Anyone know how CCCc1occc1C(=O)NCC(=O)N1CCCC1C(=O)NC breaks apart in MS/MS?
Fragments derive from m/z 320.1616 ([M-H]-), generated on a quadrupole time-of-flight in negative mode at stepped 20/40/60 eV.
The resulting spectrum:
mz:
320.162; 192.067; 127.087; 223.109; 153.067; 263.140; 152.071; 166.087; 109.066; 110.061; 99.056; 289.119
height:
100; 88; 46; 24; 24; 23; 23; 22; 9; 6; 5; 5
label:
C16H22N3O4-; C10H10NO3-; C6H11N2O-; C11H15N2O3-; C7H9N2O2-; C14H19N2O3-; C8H10NO2-; C9H12NO2-; C7H9O-; C6H8NO-; C4H7N2O-; C15H17N2O4-
